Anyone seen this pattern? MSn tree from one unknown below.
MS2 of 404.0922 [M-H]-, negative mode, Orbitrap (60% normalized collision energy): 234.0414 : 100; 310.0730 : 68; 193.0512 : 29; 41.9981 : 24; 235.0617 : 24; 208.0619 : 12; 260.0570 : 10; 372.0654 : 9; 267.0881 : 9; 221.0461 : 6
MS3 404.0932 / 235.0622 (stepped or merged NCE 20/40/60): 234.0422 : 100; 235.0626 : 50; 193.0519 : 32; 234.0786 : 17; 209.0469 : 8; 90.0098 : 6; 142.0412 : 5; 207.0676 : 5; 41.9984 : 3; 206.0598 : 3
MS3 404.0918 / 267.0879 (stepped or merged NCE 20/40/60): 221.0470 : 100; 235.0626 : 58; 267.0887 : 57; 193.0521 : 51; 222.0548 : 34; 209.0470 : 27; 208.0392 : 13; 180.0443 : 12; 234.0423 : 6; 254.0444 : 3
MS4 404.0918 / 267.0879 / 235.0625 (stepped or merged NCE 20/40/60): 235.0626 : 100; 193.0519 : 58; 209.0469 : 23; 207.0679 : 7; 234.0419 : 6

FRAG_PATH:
C21H15ClN5O2-, minus C8H8ClNO gives C13H7N4O-
C21H15ClN5O2-, minus C7H4ClN gives C14H11N4O2-, minus CH4O gives C13H7N4O-
Identify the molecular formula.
C21H16ClN5O2
Assigned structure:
c1(C(=O)Nc2c(C#N)c3nc4ccccc4nc3n2CCOC)ccccc1Cl
